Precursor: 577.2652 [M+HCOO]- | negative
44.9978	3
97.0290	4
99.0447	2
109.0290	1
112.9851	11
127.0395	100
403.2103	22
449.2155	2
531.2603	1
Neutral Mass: 532.2672
Formula: C29H40O9
Fragments: 127.0395 C6H7O3-; 97.0290 C5H5O2-
Class: Steroid lactones
Np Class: Terpenoids; Steroids
Smiles: CC1CC(O)C2(O)OC3CC4(C=O)C(CCC5C4CCC4(C)C(C6=CC(=O)OC6)CCC54O)CC3OC2O1
Reported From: Asclepias curassavica, Pergularia tomentosa and others
Instrument: Orbitrap ID-X
Collision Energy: 20% (normalized)
